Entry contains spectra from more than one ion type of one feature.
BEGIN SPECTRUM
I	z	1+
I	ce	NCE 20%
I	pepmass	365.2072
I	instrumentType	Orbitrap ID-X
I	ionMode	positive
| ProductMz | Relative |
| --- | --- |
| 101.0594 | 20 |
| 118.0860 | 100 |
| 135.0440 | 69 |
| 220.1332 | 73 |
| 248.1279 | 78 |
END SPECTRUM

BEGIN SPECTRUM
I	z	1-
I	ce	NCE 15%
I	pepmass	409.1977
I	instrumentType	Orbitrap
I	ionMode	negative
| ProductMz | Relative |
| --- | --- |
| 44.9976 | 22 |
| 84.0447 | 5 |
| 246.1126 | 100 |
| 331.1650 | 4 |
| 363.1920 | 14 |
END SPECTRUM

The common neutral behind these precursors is 364.1999 from 365.2072 as [M+H]+; 364.1995 from 409.1977 as [M+HCOO]-.
1. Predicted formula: C19H28N2O5
2. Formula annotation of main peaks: from the [M+H]+ precursor, 248.1279 C14H18NO3+; 220.1332 C13H18NO2+; 135.0440 C8H7O2+; 118.0860 C5H12NO2+; 101.0594 C5H9O2+
3. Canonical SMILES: COC(=O)CCCNC(=O)C(CC(C)C)NC(=O)c1ccc(OC)cc1
